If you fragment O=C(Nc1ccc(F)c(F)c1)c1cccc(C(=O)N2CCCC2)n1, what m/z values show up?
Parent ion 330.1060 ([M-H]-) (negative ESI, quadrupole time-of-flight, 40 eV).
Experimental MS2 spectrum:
LOW ABUNDANCE (up to 5%): m/z 302.111 [C16H14F2N3O-], 246.083 [C13H10F2N3-], 231.039 [C12H5F2N2O-], 205.057 [C11H7F2N2-], 173.071 [C10H9N2O-], 78.035 [C5H4N-]
LESS ABUNDANT (5 to 30%): m/z 330.107 [C17H14F2N3O2-], 233.053 [C12H7F2N2O-], 134.005 [C7HFNO-], 128.031 [C6H4F2N-]
ABUNDANT (over 30%): m/z 154.011 [C7H2F2NO-]
CCS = 179.0
